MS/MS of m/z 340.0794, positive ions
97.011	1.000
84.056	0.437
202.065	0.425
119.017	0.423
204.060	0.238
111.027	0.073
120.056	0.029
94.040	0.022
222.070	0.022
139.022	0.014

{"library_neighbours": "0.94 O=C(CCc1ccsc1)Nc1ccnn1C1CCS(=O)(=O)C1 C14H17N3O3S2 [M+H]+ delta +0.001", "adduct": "[M+H]+", "formula": "C14H17N3O3S2", "name": "N-[1-(1,1-dioxo-1lambda6-thiolan-3-yl)-1H-pyrazol-5-yl]-3-(thiophen-2-yl)propanamide", "smiles": "O=C(CCc1cccs1)Nc1ccnn1C1CCS(=O)(=O)C1", "instrument": "Bruker timsTOF Pro 2", "collision_energy": "40 eV", "ccs": "170.7"}
